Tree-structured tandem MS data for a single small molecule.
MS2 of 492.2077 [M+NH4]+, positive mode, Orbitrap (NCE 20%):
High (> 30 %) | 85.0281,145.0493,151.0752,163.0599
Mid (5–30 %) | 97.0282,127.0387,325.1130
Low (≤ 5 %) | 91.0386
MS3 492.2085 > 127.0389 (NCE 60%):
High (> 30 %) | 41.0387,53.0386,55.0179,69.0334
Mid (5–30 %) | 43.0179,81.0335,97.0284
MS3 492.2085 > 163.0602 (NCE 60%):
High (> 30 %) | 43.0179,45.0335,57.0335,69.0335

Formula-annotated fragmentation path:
C21H34NO12+ -(C15H27NO9)-> C6H7O3+
C21H34NO12+ -(C15H23NO7)-> C6H11O5+
Question: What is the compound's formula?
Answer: C21H30O12
Question: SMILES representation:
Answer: C=CCc1ccc(OC2OC(COC3OC(CO)C(O)C(O)C3O)C(O)C(O)C2O)c(O)c1
